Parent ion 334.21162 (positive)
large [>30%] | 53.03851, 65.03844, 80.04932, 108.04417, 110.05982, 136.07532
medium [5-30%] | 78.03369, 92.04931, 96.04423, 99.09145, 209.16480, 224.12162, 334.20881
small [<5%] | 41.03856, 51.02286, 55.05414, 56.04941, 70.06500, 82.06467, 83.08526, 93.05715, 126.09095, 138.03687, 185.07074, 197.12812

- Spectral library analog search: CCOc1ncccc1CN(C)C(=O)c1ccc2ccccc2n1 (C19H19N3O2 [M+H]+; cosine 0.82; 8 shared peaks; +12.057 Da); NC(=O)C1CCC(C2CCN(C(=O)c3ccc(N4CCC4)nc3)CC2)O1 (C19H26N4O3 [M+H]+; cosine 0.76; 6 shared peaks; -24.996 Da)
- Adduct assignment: [M+H]+
- Mass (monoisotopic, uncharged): 333.2052
- Give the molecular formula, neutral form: C18H27N3O3
- Elemental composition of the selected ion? C18H28N3O3+
- Elucidated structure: CC(=O)N1CCC(CC(=O)N(C)Cc2cccnc2OCC)CC1
- Best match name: 2-(1-ACETYLPIPERIDIN-4-YL)-N-[(2-ETHOXYPYRIDIN-3-YL)METHYL]-N-METHYLACETAMIDE
- MS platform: Orbitrap ID-X, MSn scans merged into one pseudo-MS2
- Which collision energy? stepped or merged NCE 20/30/40/60
